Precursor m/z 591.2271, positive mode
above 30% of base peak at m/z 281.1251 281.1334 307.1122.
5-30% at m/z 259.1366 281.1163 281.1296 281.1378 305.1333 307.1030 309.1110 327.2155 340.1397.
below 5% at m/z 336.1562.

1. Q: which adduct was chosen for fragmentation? [2M+Na]+
2. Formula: C13H20N2O3S
3. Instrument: Bruker timsTOF Pro 2
4. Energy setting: 40 eV
5. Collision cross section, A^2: 237.2
